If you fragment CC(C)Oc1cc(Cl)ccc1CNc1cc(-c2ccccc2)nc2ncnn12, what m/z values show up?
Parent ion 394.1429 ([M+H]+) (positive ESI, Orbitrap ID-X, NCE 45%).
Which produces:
MZ         Height     label
--------------------------------
141.010    1000       C7H6ClO+
183.058    61         C10H12ClO+
